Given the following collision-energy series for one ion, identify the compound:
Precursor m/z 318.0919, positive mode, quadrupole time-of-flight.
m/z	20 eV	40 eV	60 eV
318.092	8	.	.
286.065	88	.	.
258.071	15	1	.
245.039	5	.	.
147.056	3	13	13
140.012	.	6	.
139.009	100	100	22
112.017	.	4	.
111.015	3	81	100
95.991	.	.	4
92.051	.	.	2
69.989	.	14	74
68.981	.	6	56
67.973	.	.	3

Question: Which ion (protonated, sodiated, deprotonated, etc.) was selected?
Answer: [M+H]+
Question: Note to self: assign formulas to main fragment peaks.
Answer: 286.065 C14H12N3O2S+; 258.071 C13H12N3OS+; 147.056 C8H7N2O+; 111.015 C5H5NS+
Question: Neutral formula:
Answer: C15H15N3O3S
Question: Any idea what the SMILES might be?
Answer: COCc1nc(C)c(-c2nc(-c3ccc(OC)cc3)no2)s1
